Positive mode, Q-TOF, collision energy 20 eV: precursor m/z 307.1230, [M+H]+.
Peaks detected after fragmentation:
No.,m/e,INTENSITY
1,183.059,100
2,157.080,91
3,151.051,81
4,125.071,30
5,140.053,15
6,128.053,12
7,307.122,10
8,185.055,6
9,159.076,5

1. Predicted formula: C14H18N4O2S
2. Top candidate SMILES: Cc1cc(NC(=O)NCC(C)c2ncc(C)s2)c[nH]c1=O
